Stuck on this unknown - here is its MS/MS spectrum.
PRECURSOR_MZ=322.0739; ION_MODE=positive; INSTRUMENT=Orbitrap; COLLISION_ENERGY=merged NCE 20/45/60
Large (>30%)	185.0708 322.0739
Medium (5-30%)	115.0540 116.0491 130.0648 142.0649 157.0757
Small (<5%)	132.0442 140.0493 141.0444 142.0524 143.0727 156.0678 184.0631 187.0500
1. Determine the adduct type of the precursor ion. [M+H]+
2. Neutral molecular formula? C18H12ClN3O
3. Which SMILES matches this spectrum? Cc1cc(-c2nnc(-c3cccc(Cl)c3)o2)c2ccccc2n1
